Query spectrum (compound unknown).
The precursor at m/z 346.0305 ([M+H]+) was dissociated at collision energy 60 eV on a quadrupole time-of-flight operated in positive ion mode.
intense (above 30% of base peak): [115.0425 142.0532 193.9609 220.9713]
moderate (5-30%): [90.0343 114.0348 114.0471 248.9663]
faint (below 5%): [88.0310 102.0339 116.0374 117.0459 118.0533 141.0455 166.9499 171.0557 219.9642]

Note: [M+H]+ assumed; M = 346.0305 - 1.0073 = 345.0232 Da.
Elemental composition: C14H12BrN5O, +2.0 ppm, RDBE 11.
Interpreting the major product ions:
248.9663 C10H6BrN2O+, loss of C4H7N3
220.9713 C9H6BrN2+, loss of C5H7N3O
142.0532 C9H6N2+, loss of C5H7BrN3O
90.0343 C6H4N+, loss of C8H9BrN4O
Final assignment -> 4-(4-bromo-1H-pyrazol-1-yl)-N-(1-methyl-1H-pyrazol-4-yl)benzamide, C14H12BrN5O, n1(-c2ccc(C(=O)Nc3cnn(C)c3)cc2)cc(Br)cn1
